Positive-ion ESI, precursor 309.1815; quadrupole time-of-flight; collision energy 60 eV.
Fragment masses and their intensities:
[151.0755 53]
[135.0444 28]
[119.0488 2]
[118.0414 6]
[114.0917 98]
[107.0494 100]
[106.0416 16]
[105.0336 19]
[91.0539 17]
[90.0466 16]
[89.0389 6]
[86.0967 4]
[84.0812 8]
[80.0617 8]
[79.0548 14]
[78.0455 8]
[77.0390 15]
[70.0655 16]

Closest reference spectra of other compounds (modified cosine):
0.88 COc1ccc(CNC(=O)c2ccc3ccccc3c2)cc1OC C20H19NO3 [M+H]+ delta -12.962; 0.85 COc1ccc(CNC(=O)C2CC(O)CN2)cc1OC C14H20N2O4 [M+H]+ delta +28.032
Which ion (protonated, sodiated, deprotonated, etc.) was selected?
[M+H]+
Formula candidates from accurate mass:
C16H24N2O4 (+2.0 ppm), C14H26F2N2OS (+2.7 ppm), C15H29ClO4 (-3.9 ppm), C17H25FN2S (+6.4 ppm); 23 CHNOPSFCl formulas within 10 ppm
What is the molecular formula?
C16H24N2O4
Are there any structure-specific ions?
107.0494 = hydroxybenzyl; 91.0539 = benzyl/tropylium; 77.0390 = phenyl
Which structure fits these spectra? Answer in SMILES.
COc1ccc(CNC(=O)C(C)N2CCOCC2)cc1OC
